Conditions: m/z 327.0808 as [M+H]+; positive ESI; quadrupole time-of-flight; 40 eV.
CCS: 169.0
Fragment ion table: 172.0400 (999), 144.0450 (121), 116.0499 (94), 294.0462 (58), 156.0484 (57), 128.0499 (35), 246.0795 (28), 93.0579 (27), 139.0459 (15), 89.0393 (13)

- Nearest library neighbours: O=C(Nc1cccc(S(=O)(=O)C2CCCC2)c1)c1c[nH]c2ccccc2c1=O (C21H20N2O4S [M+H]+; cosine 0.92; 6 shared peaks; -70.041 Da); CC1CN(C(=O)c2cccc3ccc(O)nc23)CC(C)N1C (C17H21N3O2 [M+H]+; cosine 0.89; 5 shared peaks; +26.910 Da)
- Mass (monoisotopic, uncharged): 326.0725
- Formulas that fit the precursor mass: C17H14N2O3S (+3.1 ppm), C10H15FN2O9 (-8.1 ppm), C14H15F5OS (-8.8 ppm); 86 CHNOPSFCl formulas within 10 ppm
- Elemental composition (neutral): C17H14N2O3S
- Assign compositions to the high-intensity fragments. 294.0462 C16H10N2O2S+, 172.0400 C10H6NO2+, 156.0484 C7H10NOS+, 144.0450 C9H6NO+, 116.0499 C8H6N+
- Proposed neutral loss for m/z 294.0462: CH5O
- Predicted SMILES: CS(=O)c1cccc(NC(=O)c2c[nH]c3ccccc3c2=O)c1
- Name: N-(3-methanesulfinylphenyl)-4-oxo-1,4-dihydroquinoline-3-carboxamide
